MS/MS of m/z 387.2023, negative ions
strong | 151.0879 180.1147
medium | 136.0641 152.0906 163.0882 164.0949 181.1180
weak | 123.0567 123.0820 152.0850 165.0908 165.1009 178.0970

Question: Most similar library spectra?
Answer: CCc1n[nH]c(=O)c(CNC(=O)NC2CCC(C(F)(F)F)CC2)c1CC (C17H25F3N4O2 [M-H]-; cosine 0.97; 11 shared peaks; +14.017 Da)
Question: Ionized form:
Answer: [M-H]-
Question: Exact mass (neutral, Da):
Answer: 388.2086
Question: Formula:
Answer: C18H27F3N4O2
Question: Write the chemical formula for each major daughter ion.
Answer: 180.1147 C9H14N3O-; 164.0949 C9H12N2O-; 163.0882 C9H11N2O-; 151.0879 C8H11N2O-; 136.0641 C7H8N2O-
Question: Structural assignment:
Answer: CCc1n[nH]c(=O)c(CNC(=O)NC(C2CCCCC2)C(F)(F)F)c1CC
Question: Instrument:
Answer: Bruker timsTOF Pro 2
Question: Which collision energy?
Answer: 60 eV
Question: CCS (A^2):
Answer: 186.2
